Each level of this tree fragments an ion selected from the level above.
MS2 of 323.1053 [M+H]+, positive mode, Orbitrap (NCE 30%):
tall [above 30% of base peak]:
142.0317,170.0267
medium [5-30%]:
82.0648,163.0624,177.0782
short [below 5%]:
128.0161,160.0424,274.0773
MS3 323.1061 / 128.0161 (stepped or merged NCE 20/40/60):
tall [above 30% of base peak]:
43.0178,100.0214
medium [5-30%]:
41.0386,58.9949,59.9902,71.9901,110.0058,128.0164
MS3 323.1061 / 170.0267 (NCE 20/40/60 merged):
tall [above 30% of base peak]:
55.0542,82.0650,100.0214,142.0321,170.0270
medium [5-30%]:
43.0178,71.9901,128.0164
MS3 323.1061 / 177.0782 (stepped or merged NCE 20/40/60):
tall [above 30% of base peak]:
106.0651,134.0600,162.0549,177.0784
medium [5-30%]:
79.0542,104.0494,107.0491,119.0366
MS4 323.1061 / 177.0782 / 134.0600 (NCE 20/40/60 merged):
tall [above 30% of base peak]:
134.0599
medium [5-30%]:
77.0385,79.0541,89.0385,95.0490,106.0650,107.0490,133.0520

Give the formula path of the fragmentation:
C15H19N2O4S+, minus C10H13NO3 gives C5H6NOS+
C15H19N2O4S+, minus C8H11NO2 gives C7H8NO2S+
C15H19N2O4S+, minus C5H8NO2S gives C10H11NO2+, minus C2H3O gives C8H8NO+
Formula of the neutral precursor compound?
C15H18N2O4S
Assigned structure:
c1(C)nc(SCC(=O)Nc2ccc(OC)c(OC)c2)oc1C
